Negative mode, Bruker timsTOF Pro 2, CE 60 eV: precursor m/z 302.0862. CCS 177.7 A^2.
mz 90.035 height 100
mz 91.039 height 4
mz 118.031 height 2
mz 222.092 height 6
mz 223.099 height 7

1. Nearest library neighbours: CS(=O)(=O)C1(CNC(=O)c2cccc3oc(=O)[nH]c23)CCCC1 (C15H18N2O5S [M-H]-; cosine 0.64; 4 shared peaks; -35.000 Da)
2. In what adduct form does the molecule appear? [M-H]-
3. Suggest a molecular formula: C16H17NO3S
4. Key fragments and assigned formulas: 223.099 C15H13NO-, 222.092 C15H12NO-, 90.035 C6H4N-
5. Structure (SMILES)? CCc1ccc(C(=O)Nc2cccc(S(C)(=O)=O)c2)cc1
